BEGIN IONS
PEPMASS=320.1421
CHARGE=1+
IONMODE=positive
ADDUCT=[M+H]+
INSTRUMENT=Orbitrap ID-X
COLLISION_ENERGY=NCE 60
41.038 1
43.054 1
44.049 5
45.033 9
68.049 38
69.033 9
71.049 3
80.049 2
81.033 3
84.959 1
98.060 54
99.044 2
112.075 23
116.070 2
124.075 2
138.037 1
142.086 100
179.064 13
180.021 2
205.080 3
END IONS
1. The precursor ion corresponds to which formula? C16H22N3O2S+
2. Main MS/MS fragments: 142.086 C7H12NO2+; 98.060 C5H8NO+; 68.049 C4H6N+
3. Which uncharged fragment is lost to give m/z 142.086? C9H10N2S
4. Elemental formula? C16H21N3O2S
5. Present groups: amide; thiophene; pyrazole
6. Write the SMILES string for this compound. Cc1nn(CCNC(=O)C2CCOC2)c(C)c1-c1cccs1
7. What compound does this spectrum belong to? N-{2-[3,5-dimethyl-4-(thiophen-2-yl)-1H-pyrazol-1-yl]ethyl}oxolane-3-carboxamide
